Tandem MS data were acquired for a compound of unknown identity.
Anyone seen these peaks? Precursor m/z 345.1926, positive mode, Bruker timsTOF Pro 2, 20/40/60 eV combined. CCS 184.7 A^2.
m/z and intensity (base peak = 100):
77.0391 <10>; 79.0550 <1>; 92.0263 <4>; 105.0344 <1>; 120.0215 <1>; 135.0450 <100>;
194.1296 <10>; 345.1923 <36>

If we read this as [M+H]+, the neutral should be 345.1926 - 1.0073 = 344.1853 Da.
Mass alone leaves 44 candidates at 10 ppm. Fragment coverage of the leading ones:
C11H24N10OS -0.6 ppm, 100%
C18H24N4O3 +1.4 ppm, 100%
C15H25FN4O4 -1.9 ppm, 100%
C16H29N2O4P -3.4 ppm, 100%
C13H25ClN8O +3.9 ppm, 100%
Tie-break: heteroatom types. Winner C18H24N4O3 (+1.4 ppm, RDBE 9); runner-up C11H24N10OS needs more element kinds.
Product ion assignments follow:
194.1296 C10H16N3O+, loss of C8H9NO2
135.0450 C8H7O2+, loss of C10H18N4O; methylenedioxybenzyl or methoxybenzoyl
92.0263 C4H2N3+, loss of C14H23NO3
77.0391 C6H5+, loss of C12H20N4O3; phenyl
Fragment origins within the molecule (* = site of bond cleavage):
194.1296 *C1CCCCC1Cc1n[nH]c(=O)n1C
135.0450 *C(=O)c1ccccc1OC
77.0391 *c1ccccc1*
Everything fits 2-methoxy-N-[(1R,2R)-2-[(4-methyl-5-oxo-4,5-dihydro-1H-1,2,4-triazol-3-yl)methyl]cyclohexyl]benzamide, C18H24N4O3, SMILES COc1ccccc1C(=O)NC1CCCCC1Cc1n[nH]c(=O)n1C.
